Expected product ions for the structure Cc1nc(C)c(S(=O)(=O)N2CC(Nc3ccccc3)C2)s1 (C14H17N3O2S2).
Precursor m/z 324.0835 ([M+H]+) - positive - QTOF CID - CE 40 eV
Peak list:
# Peak m/z	I
70.9955	15
77.0390	3
91.0543	8
104.0496	3
105.0702	3
106.0656	28
112.0219	30
113.0296	35
114.0373	14
115.0544	7
116.0167	3
117.0575	27
118.0655	70
120.0810	13
130.0654	4
132.0814	37
175.9838	100
177.9996	3
193.0107	8
205.0108	7
CCS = 172.1
